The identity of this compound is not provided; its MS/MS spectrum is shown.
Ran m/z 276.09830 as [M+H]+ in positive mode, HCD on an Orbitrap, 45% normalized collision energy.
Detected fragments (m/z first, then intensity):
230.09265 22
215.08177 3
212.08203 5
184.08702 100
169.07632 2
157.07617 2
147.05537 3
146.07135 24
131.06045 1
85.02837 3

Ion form [M+H]+; neutral M computed as 276.09830 - 1.0073 = 275.0910.
Got 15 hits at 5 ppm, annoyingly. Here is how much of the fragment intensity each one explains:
C6H19ClN5O3P -1.4 ppm, 17%
C13H13N3O4 +1.5 ppm, 100%
C14H9N7 -3.3 ppm, 78%
Note: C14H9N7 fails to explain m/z 230.09265, but C13H13N3O4 accounts for it as C12H12N3O2+.
C13H13N3O4 accounts for the largest share of fragment intensity and is selected (+1.5 ppm, RDBE 9).
Product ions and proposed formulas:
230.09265 C12H12N3O2+, loss of formic acid (or H2O + CO) (CH2O2)
212.08203 C12H10N3O+, loss of CH4O3
184.08702 C11H10N3+, loss of C2H4O4
146.07135 C8H8N3+, loss of C5H6O4
85.02837 C4H5O2+, loss of C9H9N3O2
Pretty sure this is O=C(O)CCC(Nc1ncnc2ccccc12)C(=O)O - formula checks out as C13H13N3O4.
Positional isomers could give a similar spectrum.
